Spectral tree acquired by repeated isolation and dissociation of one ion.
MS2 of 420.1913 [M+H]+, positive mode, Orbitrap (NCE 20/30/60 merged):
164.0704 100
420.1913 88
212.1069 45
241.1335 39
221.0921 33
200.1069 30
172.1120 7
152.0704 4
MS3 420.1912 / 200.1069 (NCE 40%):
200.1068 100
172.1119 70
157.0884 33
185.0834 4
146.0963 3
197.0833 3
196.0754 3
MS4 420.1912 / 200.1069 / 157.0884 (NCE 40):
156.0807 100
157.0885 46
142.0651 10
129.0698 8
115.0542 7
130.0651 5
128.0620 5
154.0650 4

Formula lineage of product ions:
C24H26N3O4+, minus C11H12N2O3 gives C13H14NO+, minus C2H3O gives C11H11N+
Elemental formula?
C24H25N3O4
Structure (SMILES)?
Cc1cc(C)c2[nH]c3c(c(=O)c2c1)CN(CC(=O)Nc1ccc2c(c1)OCCO2)CC3
